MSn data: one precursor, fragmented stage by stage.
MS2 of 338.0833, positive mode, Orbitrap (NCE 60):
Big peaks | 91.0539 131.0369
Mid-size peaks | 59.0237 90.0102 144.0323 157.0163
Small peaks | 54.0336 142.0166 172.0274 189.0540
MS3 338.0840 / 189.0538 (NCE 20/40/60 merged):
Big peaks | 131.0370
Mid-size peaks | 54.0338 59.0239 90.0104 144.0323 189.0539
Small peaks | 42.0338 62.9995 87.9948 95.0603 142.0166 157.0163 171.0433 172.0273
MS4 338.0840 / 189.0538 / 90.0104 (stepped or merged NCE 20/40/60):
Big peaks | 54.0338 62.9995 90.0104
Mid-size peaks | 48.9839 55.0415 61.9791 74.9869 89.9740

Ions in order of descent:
C14H17ClN5OS+, minus C8H7NS gives C6H10ClN4O+
Q: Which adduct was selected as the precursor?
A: [M+H]+
Q: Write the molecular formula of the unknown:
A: C14H16ClN5OS
Q: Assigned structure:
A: Cc1nn(C)c(C(=O)NNC(=S)NCc2ccccc2)c1Cl
